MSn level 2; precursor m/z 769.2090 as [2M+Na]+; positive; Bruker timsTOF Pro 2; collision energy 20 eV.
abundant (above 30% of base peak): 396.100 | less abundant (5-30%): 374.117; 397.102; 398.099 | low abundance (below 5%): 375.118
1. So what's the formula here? C18H19N3O4S
